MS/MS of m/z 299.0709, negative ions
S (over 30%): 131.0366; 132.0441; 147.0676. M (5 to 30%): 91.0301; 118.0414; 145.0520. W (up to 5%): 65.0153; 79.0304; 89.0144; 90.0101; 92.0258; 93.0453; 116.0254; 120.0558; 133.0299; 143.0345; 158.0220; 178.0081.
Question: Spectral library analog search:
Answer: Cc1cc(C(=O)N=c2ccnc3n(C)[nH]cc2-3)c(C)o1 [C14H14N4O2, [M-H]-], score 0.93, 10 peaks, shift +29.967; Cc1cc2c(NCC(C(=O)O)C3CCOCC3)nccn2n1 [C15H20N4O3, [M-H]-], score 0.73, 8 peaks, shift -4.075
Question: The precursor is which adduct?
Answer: [M-H]-
Question: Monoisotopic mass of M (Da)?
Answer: 300.0778
Question: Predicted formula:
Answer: C15H13ClN4O
Question: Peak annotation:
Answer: 147.0676 C7H7N4-; 145.0520 C7H5N4-; 131.0366 C6H3N4-; 118.0414 C6H4N3-
Question: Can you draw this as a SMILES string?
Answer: Cc1cc(Cl)ccc1C(=O)N=c1ccnc2n(C)[nH]cc1-2
Question: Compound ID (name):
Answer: 4-chloro-2-methyl-N-{1-methyl-1H,2H,4H-pyrazolo[3,4-b]pyridin-4-ylidene}benzamide
Question: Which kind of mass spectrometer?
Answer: Bruker timsTOF Pro 2
Question: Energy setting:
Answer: 60 eV
Question: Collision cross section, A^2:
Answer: 170.3
